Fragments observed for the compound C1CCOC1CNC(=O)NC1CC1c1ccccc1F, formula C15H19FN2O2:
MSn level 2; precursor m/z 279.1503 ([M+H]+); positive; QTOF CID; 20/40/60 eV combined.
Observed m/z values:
strong (>30%): 85.0652 [C5H9O+] 102.0921 [C5H12NO+] 109.0455 [C7H6F+] 152.0880 [C9H11FN+]
medium (5-30%): 115.0550 133.0456 [C9H6F+] 135.0613 [C9H8F+] 279.1507 [C15H20FN2O2+]
CCS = 161.6
